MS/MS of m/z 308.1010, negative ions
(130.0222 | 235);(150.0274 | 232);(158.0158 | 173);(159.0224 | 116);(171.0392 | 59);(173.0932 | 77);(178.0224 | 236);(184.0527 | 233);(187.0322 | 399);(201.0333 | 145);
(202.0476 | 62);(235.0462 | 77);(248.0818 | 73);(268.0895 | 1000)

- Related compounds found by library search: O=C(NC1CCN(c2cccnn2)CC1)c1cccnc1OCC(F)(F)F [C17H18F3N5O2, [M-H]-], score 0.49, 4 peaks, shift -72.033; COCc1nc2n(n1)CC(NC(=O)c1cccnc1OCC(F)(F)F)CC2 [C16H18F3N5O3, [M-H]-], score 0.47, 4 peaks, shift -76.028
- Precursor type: [M-H]-
- Possible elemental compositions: C15H14F3N3O (-2.0 ppm), C10H17F2N5O2S (+3.8 ppm), C12H16ClN7O (-7.1 ppm), C11H19NO9 (+7.4 ppm), C13H16FN5OS (+7.5 ppm); 39 CHNOPSFCl formulas within 10 ppm
- Provide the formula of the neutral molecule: C15H14F3N3O
- Label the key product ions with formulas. 268.0895 C15H11FN3O-; 248.0818 C15H10N3O-; 187.0322 C10H4FN2O-; 184.0527 C10H6N3O-
- What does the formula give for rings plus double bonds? 9
- Putative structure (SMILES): O=C(c1c[nH]nc1-c1c(F)cccc1F)N1CCCC1CF
- Instrument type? Bruker timsTOF Pro 2
- Collision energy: 40 eV
- CCS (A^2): 167.4
